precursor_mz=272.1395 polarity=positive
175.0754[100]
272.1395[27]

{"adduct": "[M+H]+", "neutral_mass": "271.1321", "formula": "C15H17N3O2", "precursor_ion": "C15H18N3O2+", "rdbe": "9", "groups": "amide, benzene ring, pyrazole", "smiles": "CC1(C)COc2ccc(C(=O)NCc3ccn[nH]3)cc21", "instrument": "Orbitrap ID-X", "collision_energy": "15% (normalized)"}
